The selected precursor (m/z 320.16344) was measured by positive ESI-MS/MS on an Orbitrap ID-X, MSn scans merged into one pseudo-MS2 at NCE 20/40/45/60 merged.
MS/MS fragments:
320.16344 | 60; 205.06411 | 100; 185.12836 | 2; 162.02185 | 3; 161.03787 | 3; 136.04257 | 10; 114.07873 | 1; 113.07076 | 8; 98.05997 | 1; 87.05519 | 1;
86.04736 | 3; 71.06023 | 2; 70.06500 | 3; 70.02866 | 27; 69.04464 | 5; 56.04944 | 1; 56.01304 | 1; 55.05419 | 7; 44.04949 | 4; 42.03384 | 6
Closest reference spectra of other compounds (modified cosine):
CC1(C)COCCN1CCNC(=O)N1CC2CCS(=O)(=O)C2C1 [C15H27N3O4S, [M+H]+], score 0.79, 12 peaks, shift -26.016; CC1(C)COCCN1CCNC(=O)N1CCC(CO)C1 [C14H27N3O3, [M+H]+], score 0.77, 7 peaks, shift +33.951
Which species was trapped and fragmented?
[M+H]+
How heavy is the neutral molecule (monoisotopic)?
319.1566
What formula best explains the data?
C13H25N3O4S
What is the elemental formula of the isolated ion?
C13H26N3O4S+
Report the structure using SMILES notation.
CC1(C)COCCN1CCNC(=O)N1CCS(=O)(=O)CC1
